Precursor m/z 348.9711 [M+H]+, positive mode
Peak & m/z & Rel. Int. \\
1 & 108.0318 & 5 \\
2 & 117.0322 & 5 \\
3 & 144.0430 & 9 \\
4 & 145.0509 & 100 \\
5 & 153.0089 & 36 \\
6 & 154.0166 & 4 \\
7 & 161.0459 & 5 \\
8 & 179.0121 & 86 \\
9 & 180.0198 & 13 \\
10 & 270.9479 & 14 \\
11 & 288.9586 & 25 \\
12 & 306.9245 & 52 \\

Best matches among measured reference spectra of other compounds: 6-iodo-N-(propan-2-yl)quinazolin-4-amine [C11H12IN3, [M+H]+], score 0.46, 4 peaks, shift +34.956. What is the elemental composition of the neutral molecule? C10H10ClIN4. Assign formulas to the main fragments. 306.9245 C7H5ClIN4+; 270.9479 C7H4IN4+; 180.0198 C7H5ClN4+; 179.0121 C7H4ClN4+; 145.0509 C7H5N4+; 144.0430 C7H4N4+. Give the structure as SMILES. CC(C)n1cc(-c2ccnc(Cl)n2)c(I)n1. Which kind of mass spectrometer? Orbitrap ID-X. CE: NCE 60%.
